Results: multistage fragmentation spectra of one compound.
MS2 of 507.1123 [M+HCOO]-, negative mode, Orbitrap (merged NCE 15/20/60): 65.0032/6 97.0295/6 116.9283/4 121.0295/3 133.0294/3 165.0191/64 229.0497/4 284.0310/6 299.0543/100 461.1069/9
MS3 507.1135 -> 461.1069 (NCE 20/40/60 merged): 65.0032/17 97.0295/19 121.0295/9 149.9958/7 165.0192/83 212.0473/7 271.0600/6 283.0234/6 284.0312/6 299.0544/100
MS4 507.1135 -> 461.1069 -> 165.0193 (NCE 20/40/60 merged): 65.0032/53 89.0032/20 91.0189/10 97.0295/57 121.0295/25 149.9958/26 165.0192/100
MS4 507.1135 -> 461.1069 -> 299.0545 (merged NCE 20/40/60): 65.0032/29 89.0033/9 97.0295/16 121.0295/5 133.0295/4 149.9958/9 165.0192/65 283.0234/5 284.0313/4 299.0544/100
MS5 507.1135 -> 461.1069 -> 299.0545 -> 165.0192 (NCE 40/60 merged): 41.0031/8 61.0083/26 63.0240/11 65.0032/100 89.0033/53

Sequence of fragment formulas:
C23H23O13- -(CH2O2)-> C22H21O11- -(C14H16O7)-> C8H5O4-
C23H23O13- -(CH2O2)-> C22H21O11- -(C6H10O5)-> C16H11O6- -(C8H6O2)-> C8H5O4-
1. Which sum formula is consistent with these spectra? C22H22O11
2. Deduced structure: O1C(CO)C(O)C(O)C(O)C1Oc1cc(O)ccc1-c1coc2cc(OC)cc(O)c2c1=O
